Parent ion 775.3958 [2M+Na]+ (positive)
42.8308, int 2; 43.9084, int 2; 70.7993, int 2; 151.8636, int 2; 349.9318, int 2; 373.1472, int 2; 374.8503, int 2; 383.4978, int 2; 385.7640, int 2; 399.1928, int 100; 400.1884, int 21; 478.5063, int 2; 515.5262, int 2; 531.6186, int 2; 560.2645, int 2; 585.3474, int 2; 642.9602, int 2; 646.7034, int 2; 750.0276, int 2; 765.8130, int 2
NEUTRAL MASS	376.2045
FORMULA	C18H28N6OS
SMILES	CC(C)NC(=O)c1cnn2c1CC(CNc1nc(C(C)(C)C)ns1)CC2
INSTRUMENT	Bruker timsTOF Pro 2
COLLISION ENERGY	20/40/60 eV combined
CCS	270.8
